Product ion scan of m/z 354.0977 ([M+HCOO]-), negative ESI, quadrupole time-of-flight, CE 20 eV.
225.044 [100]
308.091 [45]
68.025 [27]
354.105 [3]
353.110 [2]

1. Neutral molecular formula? C13H16ClN5O2
2. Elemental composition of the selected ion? C14H17ClN5O4-
3. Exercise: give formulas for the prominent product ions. 308.091 C13H15ClN5O2-, 225.044 C10H10ClN2O2-, 68.025 C2H2N3-
4. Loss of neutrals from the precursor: CH2O2 (formic acid from the adduct) to 308.091
5. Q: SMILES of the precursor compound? c1(Cl)cc(C(=O)N2CCC(O)(Cn3ccnn3)C2)n(C)c1
